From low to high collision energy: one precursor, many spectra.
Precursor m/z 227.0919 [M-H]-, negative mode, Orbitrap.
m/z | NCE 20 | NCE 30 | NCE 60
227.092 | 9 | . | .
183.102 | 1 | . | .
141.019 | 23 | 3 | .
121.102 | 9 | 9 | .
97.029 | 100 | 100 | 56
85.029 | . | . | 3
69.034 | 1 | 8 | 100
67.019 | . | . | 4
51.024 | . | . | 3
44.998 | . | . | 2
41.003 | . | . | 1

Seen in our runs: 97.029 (C5H5O2-) tops the low-energy scan, 69.034 (C4H5O-) tops the high-energy scan.
Neutral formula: C11H16O5. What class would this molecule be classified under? Furanones. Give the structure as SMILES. CCCCC(O)C1OC(=O)C(C)=C1C(=O)O. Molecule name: Aspertamarinoic acid.
